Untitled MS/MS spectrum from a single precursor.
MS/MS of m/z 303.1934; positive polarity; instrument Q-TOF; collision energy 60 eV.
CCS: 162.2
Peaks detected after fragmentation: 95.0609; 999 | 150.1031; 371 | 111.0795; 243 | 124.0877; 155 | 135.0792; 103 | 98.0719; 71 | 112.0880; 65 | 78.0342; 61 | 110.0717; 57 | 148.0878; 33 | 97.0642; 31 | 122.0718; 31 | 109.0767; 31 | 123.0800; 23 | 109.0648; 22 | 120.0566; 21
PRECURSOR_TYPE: [M+H]+. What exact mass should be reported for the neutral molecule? 302.1855. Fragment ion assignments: 150.1031 C8H12N3+; 124.0877 C6H10N3+; 111.0795 C7H11O+; 98.0719 C4H8N3+; 95.0609 C5H7N2+. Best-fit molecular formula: C15H22N6O. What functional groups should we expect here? amide; pyrazole. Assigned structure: CCc1nnc2n1CC(NC(=O)CCc1cnn(C)c1)CC2.
